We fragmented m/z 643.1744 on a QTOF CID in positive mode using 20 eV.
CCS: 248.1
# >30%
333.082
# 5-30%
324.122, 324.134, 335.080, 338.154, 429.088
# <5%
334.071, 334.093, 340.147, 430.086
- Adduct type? [2M+Na]+
- What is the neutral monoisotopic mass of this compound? 310.0922
- Which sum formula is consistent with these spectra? C13H18N4OS2
- Peak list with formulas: 333.082 C13H18N4NaOS2+
